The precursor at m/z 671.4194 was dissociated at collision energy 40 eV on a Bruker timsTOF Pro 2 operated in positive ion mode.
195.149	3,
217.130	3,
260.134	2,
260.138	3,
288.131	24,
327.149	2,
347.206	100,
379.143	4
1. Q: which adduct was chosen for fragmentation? [2M+Na]+
2. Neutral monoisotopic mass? 324.2161
3. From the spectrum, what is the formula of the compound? C16H28N4O3
4. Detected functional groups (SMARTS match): amide; imide; tertiary amine; urea; piperazine
5. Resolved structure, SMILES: CCCNC(=O)NC(=O)CN1CCN(C(=O)C2CCCC2)CC1
6. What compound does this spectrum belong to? 1-[2-(4-cyclopentanecarbonylpiperazin-1-yl)acetyl]-3-propylurea
